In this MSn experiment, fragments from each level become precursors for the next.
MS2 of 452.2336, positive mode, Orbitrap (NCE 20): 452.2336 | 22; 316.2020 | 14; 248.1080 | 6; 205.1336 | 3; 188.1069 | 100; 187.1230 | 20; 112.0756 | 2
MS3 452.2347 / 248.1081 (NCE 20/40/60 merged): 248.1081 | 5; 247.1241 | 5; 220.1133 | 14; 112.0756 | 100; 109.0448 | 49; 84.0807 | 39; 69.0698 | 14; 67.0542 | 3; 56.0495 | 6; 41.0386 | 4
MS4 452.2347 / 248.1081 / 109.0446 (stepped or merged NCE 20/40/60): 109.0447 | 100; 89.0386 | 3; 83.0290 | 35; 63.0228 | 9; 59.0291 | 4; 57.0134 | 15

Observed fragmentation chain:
C26H31FN3O3+, minus C12H16N2O gives C14H15FNO2+, minus C7H9NO2 gives C7H6F+
{"adduct": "[M+H]+", "formula": "C26H30FN3O3", "smiles": "O=C(NC(CN1CCCC1=O)c1ccccc1)C1CCCN(C(=O)Cc2ccc(F)cc2)C1"}
